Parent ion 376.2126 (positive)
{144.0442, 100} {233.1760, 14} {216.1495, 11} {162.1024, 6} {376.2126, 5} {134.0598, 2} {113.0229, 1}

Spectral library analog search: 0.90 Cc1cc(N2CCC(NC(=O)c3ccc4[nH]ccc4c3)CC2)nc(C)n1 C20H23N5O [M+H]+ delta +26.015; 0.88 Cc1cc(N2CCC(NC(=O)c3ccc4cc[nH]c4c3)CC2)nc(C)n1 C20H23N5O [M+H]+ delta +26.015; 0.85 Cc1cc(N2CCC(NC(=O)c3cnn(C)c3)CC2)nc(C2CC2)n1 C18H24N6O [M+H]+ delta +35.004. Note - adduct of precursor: [M+H]+. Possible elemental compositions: C22H25N5O (-1.6 ppm), C12H31FN5O5P (+1.7 ppm), C17H25F4N5 (+1.9 ppm), C15H31F2NO7 (-4.1 ppm), C16H30ClN5O3 (+4.3 ppm); 23 CHNOPSFCl formulas within 5 ppm. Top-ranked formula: C22H25N5O. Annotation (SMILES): O=C(NC1CCN(c2cc3c(nn2)CCCC3)CC1)c1cccc2[nH]ccc12. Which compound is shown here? N-(1-(5,6,7,8-tetrahydrocinnolin-3-yl)piperidin-4-yl)-1H-indole-4-carboxamide. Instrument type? Orbitrap ID-X. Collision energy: NCE 45.
